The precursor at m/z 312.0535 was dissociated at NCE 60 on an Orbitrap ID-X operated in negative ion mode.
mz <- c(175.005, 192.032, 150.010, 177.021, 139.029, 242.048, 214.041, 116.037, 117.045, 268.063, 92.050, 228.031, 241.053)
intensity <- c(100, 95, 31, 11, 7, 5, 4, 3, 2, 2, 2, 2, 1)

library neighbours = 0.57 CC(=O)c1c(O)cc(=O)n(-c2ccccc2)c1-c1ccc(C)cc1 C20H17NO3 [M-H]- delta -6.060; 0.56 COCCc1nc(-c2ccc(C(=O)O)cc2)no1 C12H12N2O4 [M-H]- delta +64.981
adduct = [M-H]-
neutral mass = 313.0618
candidate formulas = C10H12F4N3O2P (+1.4 ppm), C7H13F5N3O3P (-2.2 ppm), C16H12ClN3O2 (-3.3 ppm), C13H15NO6S (-3.9 ppm), C8H14Cl2FN7O (-4.2 ppm); 34 CHNOPSFCl formulas within 5 ppm
formula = C16H12ClN3O2
fragments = 192.032 C9H7ClN3-; 177.021 C9H6ClN2-; 175.005 C9H4ClN2-; 139.029 C9H3N2-
class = Azoles / Pyrazoles
smiles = c1(-c2cnn(-c3ccc(C(=O)O)cc3)c2N)ccc(Cl)cc1
name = 4-[5-amino-4-(4-chlorophenyl)-1H-pyrazol-1-yl]benzoic acid
